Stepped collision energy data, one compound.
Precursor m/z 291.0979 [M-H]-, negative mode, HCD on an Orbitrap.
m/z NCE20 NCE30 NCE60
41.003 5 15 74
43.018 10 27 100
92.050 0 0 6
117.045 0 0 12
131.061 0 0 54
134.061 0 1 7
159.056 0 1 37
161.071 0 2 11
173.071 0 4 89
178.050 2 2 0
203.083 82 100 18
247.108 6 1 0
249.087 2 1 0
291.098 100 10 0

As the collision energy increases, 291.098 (C14H15N2O5-) gives way to 43.018 (C2H3O-) as the dominant ion.
Fragments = 203.083 C11H11N2O2-; 173.071 C10H9N2O-; 161.071 C9H9N2O-; 159.056 C9H7N2O-; 131.061 C8H7N2-; 117.045 C7H5N2-; 43.018 C2H3O-; 41.003 C2HO-
Formula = C14H16N2O5
Smiles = CC(=O)Nc1ccc(C(=O)N2CCOC(C(=O)O)C2)cc1
